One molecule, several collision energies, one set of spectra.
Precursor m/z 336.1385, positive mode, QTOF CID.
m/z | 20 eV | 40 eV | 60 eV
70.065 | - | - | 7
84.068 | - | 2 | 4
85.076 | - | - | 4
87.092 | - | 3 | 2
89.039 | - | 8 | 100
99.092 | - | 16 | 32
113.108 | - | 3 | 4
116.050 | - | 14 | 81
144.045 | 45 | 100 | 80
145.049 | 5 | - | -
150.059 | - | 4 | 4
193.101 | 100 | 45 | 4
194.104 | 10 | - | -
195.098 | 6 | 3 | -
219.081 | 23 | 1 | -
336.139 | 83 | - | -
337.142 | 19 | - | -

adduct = [M+H]+
fragments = 144.045 C9H6NO+; 116.050 C8H6N+; 99.092 C5H11N2+
formula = C16H21N3O3S
smiles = CS(=O)(=O)CCN1CCN(C(=O)c2cc3ccccc3[nH]2)CC1
